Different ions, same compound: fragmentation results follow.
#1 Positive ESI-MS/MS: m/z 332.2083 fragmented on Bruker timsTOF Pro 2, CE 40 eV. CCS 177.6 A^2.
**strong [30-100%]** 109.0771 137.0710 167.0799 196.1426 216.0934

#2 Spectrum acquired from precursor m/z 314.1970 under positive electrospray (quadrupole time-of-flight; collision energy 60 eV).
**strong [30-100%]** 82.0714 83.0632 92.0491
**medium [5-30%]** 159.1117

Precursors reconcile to 331.2010 from 332.2083 as [M+H]+, 331.2003 from 314.1970 as [M+H-H2O]+.
FORMULA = C17H25N5O2
FRAGMENTS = from the [M+H-H2O]+ precursor, 92.0491 C6H6N+
SMILES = Cc1c(-c2cc(CN3CCCC(CC(N)=O)CC3)on2)cnn1C
